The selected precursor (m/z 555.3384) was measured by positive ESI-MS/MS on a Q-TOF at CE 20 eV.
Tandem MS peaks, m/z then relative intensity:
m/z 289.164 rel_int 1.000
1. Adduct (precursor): [2M+Na]+
2. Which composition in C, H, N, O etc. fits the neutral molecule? C13H22N4O2
3. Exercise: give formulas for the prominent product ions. 289.164 C13H22N4NaO2+
